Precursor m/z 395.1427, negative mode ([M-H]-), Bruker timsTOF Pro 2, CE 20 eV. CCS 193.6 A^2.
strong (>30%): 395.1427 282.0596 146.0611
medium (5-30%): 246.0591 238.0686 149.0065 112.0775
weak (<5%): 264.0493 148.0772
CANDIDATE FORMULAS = C22H24N2O3S (-2.0 ppm), C20H18F2N6O (-2.6 ppm), C9H21ClF4N10O (-6.2 ppm); 136 CHNOPSFCl formulas within 10 ppm
FORMULA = C22H24N2O3S
PRECURSOR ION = C22H23N2O3S-
NAME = N-[(1S,2R)-2-hydroxy-2,3-dihydro-1H-inden-1-yl]-2-{[2-oxo-2-(pyrrolidin-1-yl)ethyl]sulfanyl}benzamide
SMILES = O=C(NC1c2ccccc2CC1O)c1ccccc1SCC(=O)N1CCCC1
